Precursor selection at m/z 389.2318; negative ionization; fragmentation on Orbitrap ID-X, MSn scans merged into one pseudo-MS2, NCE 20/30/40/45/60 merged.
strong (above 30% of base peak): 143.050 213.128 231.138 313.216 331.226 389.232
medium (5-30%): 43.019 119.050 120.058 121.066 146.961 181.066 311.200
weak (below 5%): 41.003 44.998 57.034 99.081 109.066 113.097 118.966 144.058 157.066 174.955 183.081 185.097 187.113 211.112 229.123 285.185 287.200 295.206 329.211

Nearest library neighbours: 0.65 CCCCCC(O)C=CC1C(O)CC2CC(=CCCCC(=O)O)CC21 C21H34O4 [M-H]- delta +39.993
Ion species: [M-H]-
From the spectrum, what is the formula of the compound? C23H34O5
Functional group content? carboxylic acid, alcohol, benzene ring
What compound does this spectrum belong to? Treprostinil
Write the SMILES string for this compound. C(CC)CCC(O)CCC1C(O)CC2Cc3c(cccc3OCC(=O)O)CC21
